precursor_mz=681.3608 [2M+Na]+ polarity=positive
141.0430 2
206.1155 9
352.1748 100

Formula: C17H23N5O2
Fragments: 352.1748 C17H23N5NaO2+, 206.1155 C10H17NNaO2+
Smiles: CCOC(=O)C1(NCc2nnnn2-c2ccccc2)CCCCC1
Instrument: Bruker timsTOF Pro 2
Collision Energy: 20/40/60 eV combined
Ccs: 261.2
